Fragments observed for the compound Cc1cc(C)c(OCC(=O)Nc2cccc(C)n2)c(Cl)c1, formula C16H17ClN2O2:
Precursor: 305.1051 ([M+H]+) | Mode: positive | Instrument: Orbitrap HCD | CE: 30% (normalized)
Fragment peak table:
150.0788;1.00, 108.0681;0.77, 161.0598;0.25, 149.0710;0.23, 305.1056;0.21, 135.0553;0.17, 109.0760;0.07, 121.0761;0.07, 169.0417;0.06, 135.0804;0.06, 269.1289;0.03, 133.0648;0.03
